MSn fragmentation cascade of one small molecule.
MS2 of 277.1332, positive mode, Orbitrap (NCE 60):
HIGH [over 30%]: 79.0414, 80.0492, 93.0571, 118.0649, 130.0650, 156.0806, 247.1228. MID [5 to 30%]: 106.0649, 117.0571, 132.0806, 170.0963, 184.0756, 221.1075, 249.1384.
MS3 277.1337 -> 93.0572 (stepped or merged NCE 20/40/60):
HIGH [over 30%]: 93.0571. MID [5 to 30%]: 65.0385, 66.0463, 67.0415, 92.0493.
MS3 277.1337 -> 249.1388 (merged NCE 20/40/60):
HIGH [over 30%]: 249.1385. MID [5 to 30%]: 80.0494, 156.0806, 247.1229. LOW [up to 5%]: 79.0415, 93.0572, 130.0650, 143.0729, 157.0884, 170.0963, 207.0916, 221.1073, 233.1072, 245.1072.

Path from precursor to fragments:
C18H17N2O+ -(CO)-> C17H17N2+
1. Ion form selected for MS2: [M+H]+
2. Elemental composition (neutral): C18H16N2O
3. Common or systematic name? SC66
4. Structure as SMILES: O=C1C(=Cc2ccncc2)CCCC1=Cc1ccncc1
